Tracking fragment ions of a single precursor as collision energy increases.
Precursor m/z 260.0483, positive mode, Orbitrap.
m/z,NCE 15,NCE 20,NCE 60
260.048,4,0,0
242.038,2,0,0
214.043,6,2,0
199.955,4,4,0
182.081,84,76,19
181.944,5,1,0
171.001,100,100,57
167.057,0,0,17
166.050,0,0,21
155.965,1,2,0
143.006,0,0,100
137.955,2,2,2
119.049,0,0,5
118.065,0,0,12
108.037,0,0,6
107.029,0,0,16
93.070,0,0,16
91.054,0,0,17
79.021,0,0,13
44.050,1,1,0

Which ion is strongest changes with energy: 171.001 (C8H5ClFO+) at the low end, 143.006 (C7H5ClF+) at the high end.
Which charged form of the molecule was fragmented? [M+H]+
Empirical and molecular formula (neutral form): C11H11ClFNO3
What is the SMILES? Cc1cc(C(=O)NC(C)C(=O)O)c(Cl)cc1F
